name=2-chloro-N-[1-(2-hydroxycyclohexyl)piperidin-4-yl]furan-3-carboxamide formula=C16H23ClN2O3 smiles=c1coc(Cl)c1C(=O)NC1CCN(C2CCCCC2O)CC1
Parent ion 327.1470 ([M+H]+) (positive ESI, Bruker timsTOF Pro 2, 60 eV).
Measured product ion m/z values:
LARGE (>30%): 128.975 [C5H2ClO2+] | MEDIUM (5-30%): 86.964 84.081 [C5H10N+] 81.070 [C6H9+] 79.055 [C6H7+] | SMALL (<5%): 198.033 [C9H9ClNO2+] 77.039 [C6H5+] 72.984 [C3H2Cl+]
CCS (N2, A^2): 175.1
